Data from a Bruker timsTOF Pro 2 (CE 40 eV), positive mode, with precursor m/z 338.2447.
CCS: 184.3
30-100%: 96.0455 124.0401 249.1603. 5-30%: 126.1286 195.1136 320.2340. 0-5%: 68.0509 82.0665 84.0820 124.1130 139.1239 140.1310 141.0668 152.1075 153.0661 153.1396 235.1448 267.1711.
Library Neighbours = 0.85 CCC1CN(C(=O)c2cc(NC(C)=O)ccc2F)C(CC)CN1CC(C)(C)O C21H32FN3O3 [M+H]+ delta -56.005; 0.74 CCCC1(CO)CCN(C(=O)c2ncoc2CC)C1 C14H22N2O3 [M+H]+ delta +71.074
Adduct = [M+H]+
Neutral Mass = 337.2365
Formula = C18H31N3O3
Neutral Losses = H2O (water) to 320.2340
Smiles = CCC1CN(C(=O)c2oc(C)nc2C)C(CC)CN1CC(C)(C)O
